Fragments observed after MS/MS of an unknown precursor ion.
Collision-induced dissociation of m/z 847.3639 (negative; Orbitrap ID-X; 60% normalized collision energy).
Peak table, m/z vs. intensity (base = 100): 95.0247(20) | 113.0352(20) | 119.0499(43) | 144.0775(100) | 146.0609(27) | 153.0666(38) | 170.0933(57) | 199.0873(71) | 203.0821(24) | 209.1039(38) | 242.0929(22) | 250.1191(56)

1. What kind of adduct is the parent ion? [M+HCOO]-
2. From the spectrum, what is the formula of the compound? C40H50N8O10
3. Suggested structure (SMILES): CC(NC(=O)C(N)Cc1ccc(O)cc1)C(=O)NC(Cc1ccccc1)C(=O)NCC(=O)NC(Cc1ccc(O)cc1)C(=O)N1CCCC1C(=O)NC(CO)C(N)=O
4. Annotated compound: Dermorphin
5. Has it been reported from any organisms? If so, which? Agalychnis callidryas
